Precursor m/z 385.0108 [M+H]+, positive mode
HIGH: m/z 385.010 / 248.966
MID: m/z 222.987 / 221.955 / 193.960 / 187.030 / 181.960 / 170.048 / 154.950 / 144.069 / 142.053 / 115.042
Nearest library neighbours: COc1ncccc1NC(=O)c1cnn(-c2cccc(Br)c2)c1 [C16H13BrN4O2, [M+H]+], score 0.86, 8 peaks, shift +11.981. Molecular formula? C17H10BrFN4O. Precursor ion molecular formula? C17H11BrFN4O+. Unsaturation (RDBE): 14. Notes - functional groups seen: amide, nitrile, benzene ring, pyrazole, aryl fluoride, aryl bromide. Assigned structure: N#Cc1cc(F)ccc1NC(=O)c1cnn(-c2cccc(Br)c2)c1. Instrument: Bruker timsTOF Pro 2. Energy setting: stepped 20/40/60 eV. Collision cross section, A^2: 191.2.
